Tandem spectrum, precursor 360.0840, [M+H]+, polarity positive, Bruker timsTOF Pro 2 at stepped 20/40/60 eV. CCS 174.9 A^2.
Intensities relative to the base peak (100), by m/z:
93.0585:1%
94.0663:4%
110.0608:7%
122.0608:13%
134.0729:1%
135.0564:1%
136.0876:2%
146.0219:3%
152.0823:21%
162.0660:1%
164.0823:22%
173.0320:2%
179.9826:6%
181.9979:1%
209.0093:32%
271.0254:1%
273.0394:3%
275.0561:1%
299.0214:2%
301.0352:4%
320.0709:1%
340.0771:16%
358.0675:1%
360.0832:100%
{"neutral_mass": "359.0761", "precursor_ion": "C14H14ClF3N5O+", "formula": "C14H13ClF3N5O", "smiles": "Nc1nc(O)cc(C2CCN(c3ncc(C(F)(F)F)cc3Cl)C2)n1"}
